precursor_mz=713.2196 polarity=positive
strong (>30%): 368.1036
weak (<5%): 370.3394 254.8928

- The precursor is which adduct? [2M+Na]+
- What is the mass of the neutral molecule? 345.1147
- Anyone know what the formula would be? C17H19N3O3S
- Instrument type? Bruker timsTOF Pro 2
- Collision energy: 20/40/60 eV combined
- CCS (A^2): 259.8
